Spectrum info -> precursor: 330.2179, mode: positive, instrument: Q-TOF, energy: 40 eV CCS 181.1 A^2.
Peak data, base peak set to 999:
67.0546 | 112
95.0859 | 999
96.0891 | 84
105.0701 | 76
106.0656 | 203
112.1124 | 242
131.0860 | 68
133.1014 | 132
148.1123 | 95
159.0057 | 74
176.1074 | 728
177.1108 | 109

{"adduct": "[M+H]+", "neutral_mass": "329.2103", "fragments": "176.1074 C11H14NO+; 112.1124 C7H14N+; 106.0656 C7H8N+; 95.0859 C7H11+; 67.0546 C5H7+", "formula": "C19H27N3O2", "rdbe": "8", "smiles": "CC(C)C(=O)Nc1cccc(CNC(=O)NCC2CC=CCC2)c1"}
